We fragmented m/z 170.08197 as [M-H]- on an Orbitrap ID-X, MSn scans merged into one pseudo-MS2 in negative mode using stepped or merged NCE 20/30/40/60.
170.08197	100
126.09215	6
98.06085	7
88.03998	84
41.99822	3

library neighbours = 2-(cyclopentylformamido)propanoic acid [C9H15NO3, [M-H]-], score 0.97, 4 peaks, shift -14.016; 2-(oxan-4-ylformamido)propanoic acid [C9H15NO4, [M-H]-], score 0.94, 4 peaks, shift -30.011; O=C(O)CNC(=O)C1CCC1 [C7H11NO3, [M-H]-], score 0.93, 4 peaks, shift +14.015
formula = C8H13NO3
neutral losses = CO2 (carbon dioxide) to 126.09215
groups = carboxylic acid; amide
smiles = O=C(NC(C)C(=O)O)C1CCC1
